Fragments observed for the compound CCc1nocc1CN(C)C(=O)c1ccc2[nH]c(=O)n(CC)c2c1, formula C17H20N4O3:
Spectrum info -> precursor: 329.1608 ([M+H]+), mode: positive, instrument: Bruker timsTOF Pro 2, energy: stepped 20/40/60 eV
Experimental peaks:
329.162,33
220.109,37
189.067,100
163.088,28
161.072,20
135.056,12
133.041,6
82.029,11
CCS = 182.8
